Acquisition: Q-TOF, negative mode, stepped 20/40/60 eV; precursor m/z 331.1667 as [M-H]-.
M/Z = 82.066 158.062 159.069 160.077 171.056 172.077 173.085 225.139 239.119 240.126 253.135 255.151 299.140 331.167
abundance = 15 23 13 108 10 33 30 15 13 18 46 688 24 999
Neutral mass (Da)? 332.1736. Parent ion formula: C18H23N2O4-. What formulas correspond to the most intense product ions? 255.151 C16H19N2O-, 253.135 C16H17N2O-, 173.085 C11H11NO-, 172.077 C11H10NO-, 160.077 C10H10NO-. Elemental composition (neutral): C18H24N2O4. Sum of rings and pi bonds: 8. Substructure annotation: carboxylic acid; lactam; methoxy; tertiary amine; benzene ring; pyrrolidine. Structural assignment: COCC1(C(=O)O)CCCN1Cc1ccc2c(c1)CCC(=O)N2C. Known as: 2-(methoxymethyl)-1-[(1-methyl-2-oxo-1,2,3,4-tetrahydroquinolin-6-yl)methyl]pyrrolidine-2-carboxylic acid.
